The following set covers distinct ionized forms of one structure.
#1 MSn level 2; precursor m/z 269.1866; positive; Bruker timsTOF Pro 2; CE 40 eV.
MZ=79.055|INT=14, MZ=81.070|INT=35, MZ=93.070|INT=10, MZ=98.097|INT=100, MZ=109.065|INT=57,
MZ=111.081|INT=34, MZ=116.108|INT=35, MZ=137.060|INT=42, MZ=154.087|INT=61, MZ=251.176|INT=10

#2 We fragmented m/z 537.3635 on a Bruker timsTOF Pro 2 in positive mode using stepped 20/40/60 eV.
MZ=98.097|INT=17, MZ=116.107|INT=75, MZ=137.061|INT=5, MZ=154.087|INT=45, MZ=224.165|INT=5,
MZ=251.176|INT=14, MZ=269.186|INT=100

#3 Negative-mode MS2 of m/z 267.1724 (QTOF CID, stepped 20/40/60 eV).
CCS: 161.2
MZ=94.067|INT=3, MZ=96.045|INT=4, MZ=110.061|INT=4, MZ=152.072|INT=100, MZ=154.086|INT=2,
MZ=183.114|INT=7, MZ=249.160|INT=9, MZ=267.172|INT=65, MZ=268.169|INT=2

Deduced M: 268.1793 from 269.1866 as [M+H]+, 268.1781 from 537.3635 as [2M+H]+, 268.1797 from 267.1724 as [M-H]-.
Q: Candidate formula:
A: C14H24N2O3
Q: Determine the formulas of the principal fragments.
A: from the [M+H]+ precursor, 154.087 C8H12NO2+; 137.060 C8H9O2+; 109.065 C7H9O+; 98.097 C6H12N+; 81.070 C6H9+
Q: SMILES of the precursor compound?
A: CC1CCN(C(=O)CCC2(C)CCC(=O)N2)CC1O
